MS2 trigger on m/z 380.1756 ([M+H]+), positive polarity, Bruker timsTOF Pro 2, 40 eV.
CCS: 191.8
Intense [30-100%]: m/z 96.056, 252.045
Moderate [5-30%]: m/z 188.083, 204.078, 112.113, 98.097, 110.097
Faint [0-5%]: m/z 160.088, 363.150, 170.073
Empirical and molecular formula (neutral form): C17H25N5O3S
Assigned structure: CC1CCCN(S(=O)(=O)c2ccc(OCc3ncnn3C)cc2)C1CN
